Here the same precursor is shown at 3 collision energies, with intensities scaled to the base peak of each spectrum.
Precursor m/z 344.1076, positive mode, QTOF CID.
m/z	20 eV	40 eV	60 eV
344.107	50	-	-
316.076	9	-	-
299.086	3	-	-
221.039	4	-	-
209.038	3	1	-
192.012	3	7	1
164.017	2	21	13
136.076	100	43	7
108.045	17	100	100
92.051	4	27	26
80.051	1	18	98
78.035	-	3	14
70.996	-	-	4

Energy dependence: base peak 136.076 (C8H10NO+) at low CE -> 108.045 (C6H6NO+) at high CE.
1. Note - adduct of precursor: [M+H]+
2. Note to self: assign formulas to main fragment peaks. 164.017 C8H6NOS+, 136.076 C8H10NO+, 108.045 C6H6NO+, 92.051 C6H6N+, 80.051 C5H6N+, 78.035 C5H4N+
3. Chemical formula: C17H17N3O3S
4. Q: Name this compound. N-[(2-ethoxypyridin-3-yl)methyl]-2-[2-(furan-3-yl)-1,3-thiazol-4-yl]acetamide
5. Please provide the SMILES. CCOc1ncccc1CNC(=O)Cc1csc(-c2ccoc2)n1
